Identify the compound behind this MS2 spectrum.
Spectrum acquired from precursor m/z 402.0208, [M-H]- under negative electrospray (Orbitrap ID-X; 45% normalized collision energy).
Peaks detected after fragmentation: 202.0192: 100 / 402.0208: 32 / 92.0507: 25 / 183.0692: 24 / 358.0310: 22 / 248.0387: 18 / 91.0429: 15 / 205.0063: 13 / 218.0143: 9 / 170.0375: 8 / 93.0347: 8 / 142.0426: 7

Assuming [M-H]-, subtracting the adduct gives 402.0208 + 1.0073 = 403.0281 Da for the neutral.
Accurate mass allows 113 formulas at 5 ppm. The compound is C19H14ClNO5S (-0.1 ppm, 13 rings plus double bonds).
Fragment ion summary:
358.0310 C18H13ClNO3S-, loss of carbon dioxide (CO2)
248.0387 C12H10NO3S-, loss of C7H3ClO2
93.0347 C6H5O-, loss of C13H8ClNO4S
92.0507 C6H6N-, loss of C13H7ClO5S
91.0429 C6H5N-, loss of C13H8ClO5S
Candidate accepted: c1ccc(Cl)c(Oc2ccc(S(=O)(=O)Nc3cccc(C(=O)O)c3)cc2)c1, C19H14ClNO5S.
